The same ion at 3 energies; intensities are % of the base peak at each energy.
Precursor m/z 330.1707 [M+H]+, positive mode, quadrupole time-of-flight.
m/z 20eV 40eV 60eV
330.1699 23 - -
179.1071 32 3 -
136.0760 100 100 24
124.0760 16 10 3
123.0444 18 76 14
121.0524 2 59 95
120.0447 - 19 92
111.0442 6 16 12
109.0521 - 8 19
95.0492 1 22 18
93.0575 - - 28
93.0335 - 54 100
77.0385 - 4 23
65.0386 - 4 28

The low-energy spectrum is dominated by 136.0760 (C8H10NO+), the high-energy spectrum by 93.0335 (C6H5O+).
- Which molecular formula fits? C19H23NO4
- Annotated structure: COc1ccccc1NC(=O)COc1cccc(OCC(C)C)c1
- Assigned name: N-(2-methoxyphenyl)-2-[3-(2-methylpropoxy)phenoxy]acetamide
